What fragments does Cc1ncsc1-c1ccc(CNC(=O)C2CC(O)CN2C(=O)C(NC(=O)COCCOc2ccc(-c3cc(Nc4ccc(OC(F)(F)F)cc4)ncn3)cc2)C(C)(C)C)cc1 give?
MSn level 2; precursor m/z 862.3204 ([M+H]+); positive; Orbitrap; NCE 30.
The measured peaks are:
peak	m/z	rel. int.	ion
1	545.201	0.55	C27H28F3N4O5+
2	517.206	0.65	C26H28F3N4O4+
3	348.095	0.03	C17H13F3N3O2+
4	318.128	0.99
5	205.079	0.12
6	188.053	1.00
7	86.060	0.12
